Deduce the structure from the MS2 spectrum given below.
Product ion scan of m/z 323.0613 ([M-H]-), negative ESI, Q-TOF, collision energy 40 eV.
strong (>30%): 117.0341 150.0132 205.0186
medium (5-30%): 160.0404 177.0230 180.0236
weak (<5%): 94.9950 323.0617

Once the [M-H]- adduct is accounted for, M = 323.0613 + 1.0073 = 324.0686 Da.
Taking C16H12N4O2S from the 95 candidates at 10 ppm (+1.5 ppm error, RDBE 13).
Fragment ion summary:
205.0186 C8H5N4OS-, loss of C8H6O
177.0230 C7H5N4S-, loss of C9H6O2
160.0404 C9H6NO2-, loss of C7H5N3S
150.0132 C6H4N3S-, loss of C10H7NO2
117.0341 C8H5O-, loss of C8H6N4OS
Substructures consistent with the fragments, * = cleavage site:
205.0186 *C(=O)NCc1nc(-c2cccs2)n[nH]1
177.0230 *NCc1nc(-c2cccs2)n[nH]1
160.0404 *NC(=O)c1cc2ccccc2o1
150.0132 *c1nc(-c2cccs2)n[nH]1
We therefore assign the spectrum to O=C(NCc1nc(-c2cccs2)n[nH]1)c1cc2ccccc2o1, a compound of formula C16H12N4O2S.
